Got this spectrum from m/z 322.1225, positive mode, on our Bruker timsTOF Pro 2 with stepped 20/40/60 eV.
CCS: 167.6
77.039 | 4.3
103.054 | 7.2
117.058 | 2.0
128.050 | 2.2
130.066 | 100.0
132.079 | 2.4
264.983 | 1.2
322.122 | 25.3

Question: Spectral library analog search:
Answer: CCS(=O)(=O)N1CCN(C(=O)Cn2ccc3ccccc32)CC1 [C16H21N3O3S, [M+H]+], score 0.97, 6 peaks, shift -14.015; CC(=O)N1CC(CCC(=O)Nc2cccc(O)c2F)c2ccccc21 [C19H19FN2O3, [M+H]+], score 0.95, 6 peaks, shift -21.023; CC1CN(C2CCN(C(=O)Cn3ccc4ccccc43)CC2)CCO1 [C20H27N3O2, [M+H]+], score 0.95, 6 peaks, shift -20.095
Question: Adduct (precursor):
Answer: [M+H]+
Question: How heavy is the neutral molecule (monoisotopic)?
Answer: 321.1147
Question: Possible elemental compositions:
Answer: C11H22ClF2NO5 (-0.7 ppm), C15H19N3O3S (+1.6 ppm), C12H17F6NO2 (-3.5 ppm), C11H23F3NO2PS (+4.1 ppm), C10H20ClN7OS (+4.3 ppm); 51 CHNOPSFCl formulas within 10 ppm
Question: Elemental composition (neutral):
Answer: C15H19N3O3S
Question: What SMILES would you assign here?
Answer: c1cccc2ccn(CC(=O)N3CCN(S(C)(=O)=O)CC3)c12
